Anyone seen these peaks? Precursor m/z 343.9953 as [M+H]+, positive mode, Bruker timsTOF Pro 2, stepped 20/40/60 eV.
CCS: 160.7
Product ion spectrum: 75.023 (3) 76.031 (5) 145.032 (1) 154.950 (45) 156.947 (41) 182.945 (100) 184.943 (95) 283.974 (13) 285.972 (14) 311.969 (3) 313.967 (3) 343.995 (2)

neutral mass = 342.9878
precursor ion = C13H15BrNO3S+
fragments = 283.974 C11H11BrNOS+, 182.945 C7H4BrO+, 154.950 C6H4Br+
formula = C13H14BrNO3S
rdbe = 7
groups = ester; amide; methoxy; thioether; benzene ring; aryl bromide
smiles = O=C(OC)C1(NC(=O)c2ccccc2Br)CCSC1
